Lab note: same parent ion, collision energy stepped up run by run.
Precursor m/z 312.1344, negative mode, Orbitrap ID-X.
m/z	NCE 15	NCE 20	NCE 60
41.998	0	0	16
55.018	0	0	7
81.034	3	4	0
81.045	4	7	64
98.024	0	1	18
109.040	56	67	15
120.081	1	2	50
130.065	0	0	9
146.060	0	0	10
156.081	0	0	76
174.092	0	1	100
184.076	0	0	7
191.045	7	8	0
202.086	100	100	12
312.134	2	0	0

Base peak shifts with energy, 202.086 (C12H12NO2-) first, then 174.092 (C11H12NO-) at the top of the ramp.
Which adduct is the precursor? [M-H]-
Can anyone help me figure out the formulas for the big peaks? 202.086 C12H12NO2-; 174.092 C11H12NO-; 156.081 C11H10N-; 120.081 C8H10N-; 109.040 C5H5N2O-; 98.024 C4H4NO2-; 81.045 C4H5N2-; 41.998 CNO-
Predicted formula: C17H19N3O3
What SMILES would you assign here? Cc1ccc(NC(=O)CCC(=O)NN=Cc2ccco2)c(C)c1
